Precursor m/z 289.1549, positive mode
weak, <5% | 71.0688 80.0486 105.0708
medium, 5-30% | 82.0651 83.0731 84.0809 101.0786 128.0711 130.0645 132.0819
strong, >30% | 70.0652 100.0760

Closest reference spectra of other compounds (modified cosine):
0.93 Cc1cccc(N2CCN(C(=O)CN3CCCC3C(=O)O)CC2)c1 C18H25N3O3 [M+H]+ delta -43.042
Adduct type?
[M+H]+
Neutral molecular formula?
C16H20N2O3
Annotate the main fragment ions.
128.0711 C6H10NO2+, 100.0760 C5H10NO+, 84.0809 C5H10N+, 82.0651 C5H8N+, 70.0652 C4H8N+
Peaks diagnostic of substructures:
70.0652 = pyrrolinium (proline/pyrrolidine immonium)
Which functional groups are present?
carboxylic acid, amide, tertiary amine, benzene ring, pyrrolidine
Which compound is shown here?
(2R)-1-[2-oxo-2-(1,2,3,4-tetrahydroisoquinolin-2-yl)ethyl]pyrrolidine-2-carboxylic acid
SMILES:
C1CC(C(=O)O)N(CC(=O)N2CCc3ccccc3C2)C1
Which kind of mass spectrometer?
Bruker timsTOF Pro 2
Collision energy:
60 eV
CCS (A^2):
170.8
